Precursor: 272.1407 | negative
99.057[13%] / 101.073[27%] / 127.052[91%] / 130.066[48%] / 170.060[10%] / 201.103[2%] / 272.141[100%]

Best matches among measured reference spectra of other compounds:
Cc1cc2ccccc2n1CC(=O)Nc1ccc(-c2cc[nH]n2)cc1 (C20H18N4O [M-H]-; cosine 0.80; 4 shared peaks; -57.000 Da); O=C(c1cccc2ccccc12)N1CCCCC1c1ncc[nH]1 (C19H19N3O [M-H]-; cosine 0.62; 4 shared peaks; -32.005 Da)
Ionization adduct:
[M-H]-
Candidate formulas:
C15H19N3O2 (+0.9 ppm), C8H19N9S (-1.6 ppm), C13H24NO3P (-5.1 ppm), C8H16FN9O (+6.6 ppm), C13H18F3N3 (+9.9 ppm); 13 CHNOPSFCl formulas within 10 ppm
Which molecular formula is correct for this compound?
C15H19N3O2
Identify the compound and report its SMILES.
CCNC(=O)CNC(=O)Cn1cc(C)c2ccccc21
What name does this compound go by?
N-ethyl-2-[2-(3-methyl-1H-indol-1-yl)acetamido]acetamide
Instrument:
Bruker timsTOF Pro 2
Collision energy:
20 eV
Collision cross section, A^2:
169.2
